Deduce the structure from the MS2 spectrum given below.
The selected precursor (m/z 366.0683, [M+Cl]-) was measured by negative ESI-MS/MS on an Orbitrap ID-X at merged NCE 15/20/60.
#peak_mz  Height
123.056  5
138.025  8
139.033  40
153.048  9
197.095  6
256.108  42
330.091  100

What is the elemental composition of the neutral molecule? C16H17N3O3S. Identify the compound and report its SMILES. COC(=O)c1cccc(NC(=O)CSc2cc(C)nc(C)n2)c1.
